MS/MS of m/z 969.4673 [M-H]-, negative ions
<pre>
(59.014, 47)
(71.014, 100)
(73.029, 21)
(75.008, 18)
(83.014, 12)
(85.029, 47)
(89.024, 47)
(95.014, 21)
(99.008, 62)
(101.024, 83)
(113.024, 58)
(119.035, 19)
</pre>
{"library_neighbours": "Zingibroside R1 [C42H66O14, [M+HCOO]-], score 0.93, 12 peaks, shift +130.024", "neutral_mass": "970.4773", "formula": "C48H74O20", "diagnostic_ions": "113.024 = hexuronic-acid or hexose ring fragment, 59.014 = acetate or sugar cross-ring ion", "class": "Lipids and lipid-like molecules > Prenol lipids > Terpene glycosides", "smiles": "CC1(C)CC2C3=CCC4C5(C)CCC(OC6OC(C(=O)O)C(O)C(O)C6OC6OC(CO)C(O)C(O)C6O)C(C)(C)C5CCC4(C)C3(C)C=CC2(C(=O)O)CC1OC1OC(CO)C(O)C(O)C1O", "instrument": "Orbitrap ID-X", "collision_energy": "merged NCE 20/45/60"}
